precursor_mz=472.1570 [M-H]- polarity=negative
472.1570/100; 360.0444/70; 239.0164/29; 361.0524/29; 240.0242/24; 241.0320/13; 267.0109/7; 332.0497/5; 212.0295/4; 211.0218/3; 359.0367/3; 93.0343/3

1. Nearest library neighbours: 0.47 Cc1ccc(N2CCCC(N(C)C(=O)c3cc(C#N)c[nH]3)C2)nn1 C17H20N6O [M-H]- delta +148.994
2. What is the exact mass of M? 473.1661
3. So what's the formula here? C28H27NO4S
4. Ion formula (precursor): C28H26NO4S-
5. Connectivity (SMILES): O=C(c1ccc(OCCN2CCCCC2)cc1)c1c(-c2ccc(O)cc2)sc2cc(O)ccc12
6. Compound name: raloxifene
7. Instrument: Orbitrap ID-X
8. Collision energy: merged NCE 20/45/60
